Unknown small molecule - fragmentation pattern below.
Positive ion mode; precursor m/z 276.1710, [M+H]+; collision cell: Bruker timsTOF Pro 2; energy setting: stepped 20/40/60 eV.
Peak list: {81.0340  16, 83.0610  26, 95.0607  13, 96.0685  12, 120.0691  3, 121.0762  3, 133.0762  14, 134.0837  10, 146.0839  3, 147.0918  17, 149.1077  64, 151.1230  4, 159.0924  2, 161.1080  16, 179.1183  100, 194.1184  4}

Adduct [M+H]+ -> M = 276.1710 - 1.0073 = 275.1637 Da
Neutral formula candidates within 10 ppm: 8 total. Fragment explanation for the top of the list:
C8H21N9S -1.2 ppm, 56%
C15H21N3O2 +1.3 ppm, 100%
C8H18FN9O +6.9 ppm, 94%
m/z 194.1184 unexplained by C8H18FN9O; explained by C15H21N3O2 as C11H16NO2+.
Formula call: C15H21N3O2 | +1.3 ppm | RDBE 7
Main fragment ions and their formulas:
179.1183 C10H15N2O+, loss of C5H7NO
161.1080 C10H13N2+, loss of C5H9NO2
149.1077 C9H13N2+, loss of C6H9NO2
147.0918 C9H11N2+, loss of C6H11NO2
133.0762 C8H9N2+, loss of C7H13NO2
83.0610 C4H7N2+, loss of C11H15NO2
81.0340 C5H5O+, loss of C10H17N3O
The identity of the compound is C1(C(NCc2ccco2)c2nccn2C)CCOCC1, formula C15H21N3O2.
This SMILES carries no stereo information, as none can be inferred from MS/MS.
